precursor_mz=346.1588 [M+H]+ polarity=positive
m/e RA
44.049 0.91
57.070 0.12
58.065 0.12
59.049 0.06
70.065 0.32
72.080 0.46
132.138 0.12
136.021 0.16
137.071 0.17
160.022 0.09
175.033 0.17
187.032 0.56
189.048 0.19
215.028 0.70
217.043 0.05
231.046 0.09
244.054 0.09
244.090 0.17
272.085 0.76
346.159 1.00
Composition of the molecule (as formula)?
C18H23N3O2S
Annotate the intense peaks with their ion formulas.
272.085 C14H14N3OS+; 215.028 C11H7N2OS+; 44.049 C2H6N+
Which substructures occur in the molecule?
ketone; benzene ring; thiazole
Best-matching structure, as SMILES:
O(CCCC)CCCN1CC(=O)C(c2nc3ccccc3s2)=C1N
Which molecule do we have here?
(Chimeric precursor selection)
Instrument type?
Orbitrap ID-X
Which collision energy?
45% (normalized)
